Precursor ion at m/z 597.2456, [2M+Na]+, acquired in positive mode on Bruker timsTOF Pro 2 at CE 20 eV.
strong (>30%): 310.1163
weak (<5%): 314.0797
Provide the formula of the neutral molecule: C15H17N3O3.
